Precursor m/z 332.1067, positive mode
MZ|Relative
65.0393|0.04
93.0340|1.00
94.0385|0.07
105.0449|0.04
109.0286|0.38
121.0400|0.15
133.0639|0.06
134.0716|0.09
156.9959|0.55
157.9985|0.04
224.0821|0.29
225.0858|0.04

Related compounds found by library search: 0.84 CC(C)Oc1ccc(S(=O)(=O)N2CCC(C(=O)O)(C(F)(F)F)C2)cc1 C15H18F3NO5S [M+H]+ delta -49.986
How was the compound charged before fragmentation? [M+H]+
So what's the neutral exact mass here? 331.0991
State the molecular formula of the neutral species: C16H17N3O3S
Structure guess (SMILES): Cc1cc(C#N)cc(NS(=O)(=O)c2ccc(OC(C)C)cc2)n1
Instrument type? Bruker timsTOF Pro 2
Collision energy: 40 eV
Collision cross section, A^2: 184.7
